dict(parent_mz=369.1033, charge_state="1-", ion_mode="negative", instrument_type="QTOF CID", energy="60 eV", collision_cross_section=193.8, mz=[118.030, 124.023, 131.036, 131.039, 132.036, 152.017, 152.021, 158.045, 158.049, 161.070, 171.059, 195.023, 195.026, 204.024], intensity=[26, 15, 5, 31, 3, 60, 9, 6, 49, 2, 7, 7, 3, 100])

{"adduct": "[M-H]-", "neutral_mass": "370.1100", "fragments": "158.049 C9H6N2O-; 152.017 C7H6NOS-; 124.023 C6H6NS-", "formula": "C18H18N4O3S", "rdbe": "12", "groups": "amide; methoxy; benzene ring; thiophene; pyrazole", "smiles": "COc1cn(-c2ccccc2)nc1C(=O)Nc1sc(C)c(C)c1C(N)=O"}
